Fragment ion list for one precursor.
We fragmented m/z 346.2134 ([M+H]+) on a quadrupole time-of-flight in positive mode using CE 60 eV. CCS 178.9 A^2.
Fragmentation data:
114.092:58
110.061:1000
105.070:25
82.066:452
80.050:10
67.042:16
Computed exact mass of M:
345.2052
Composition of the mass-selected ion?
C19H28N3O3+
Note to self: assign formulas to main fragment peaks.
114.092 C6H12NO+, 110.061 C6H8NO+, 82.066 C5H8N+
What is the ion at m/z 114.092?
C6H12NO+
What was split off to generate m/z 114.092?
C13H16N2O2
State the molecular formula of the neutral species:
C19H27N3O3
From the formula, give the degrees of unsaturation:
8
Notes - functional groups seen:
amide, lactam, tertiary amine, benzene ring, morpholine
SMILES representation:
Cc1ccccc1CC(=O)NC1CC(=O)N(CCN2CCOCC2)C1
